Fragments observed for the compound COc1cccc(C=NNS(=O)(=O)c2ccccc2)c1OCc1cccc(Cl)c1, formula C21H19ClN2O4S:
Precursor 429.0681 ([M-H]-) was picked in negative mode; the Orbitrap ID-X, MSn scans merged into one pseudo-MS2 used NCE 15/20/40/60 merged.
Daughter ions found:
[61.988, 33], [63.962, 70] O2S-, [77.039, 4] C6H5-, [93.034, 10] C6H5O-, [141.001, 100], [165.023, 4]
